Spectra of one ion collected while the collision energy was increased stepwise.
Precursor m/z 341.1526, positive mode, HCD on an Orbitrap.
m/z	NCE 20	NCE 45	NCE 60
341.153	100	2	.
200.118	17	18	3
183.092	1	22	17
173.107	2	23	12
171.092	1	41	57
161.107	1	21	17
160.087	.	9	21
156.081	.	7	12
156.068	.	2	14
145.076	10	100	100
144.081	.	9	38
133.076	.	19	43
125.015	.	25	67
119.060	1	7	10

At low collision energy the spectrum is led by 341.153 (C19H22ClN4+); at high energy, 145.076 (C9H9N2+) takes over.
Anyone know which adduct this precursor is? [M+H]+. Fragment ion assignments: 200.118 C12H14N3+; 183.092 C12H11N2+; 173.107 C11H13N2+; 171.092 C11H11N2+; 161.107 C10H13N2+; 160.087 C9H10N3+; 156.081 C11H10N+; 156.068 C10H8N2+. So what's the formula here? C19H21ClN4. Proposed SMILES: Clc1cccc(CN=C2Nc3ccccc3NC23CCNCC3)c1. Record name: Liproxstatin-1.
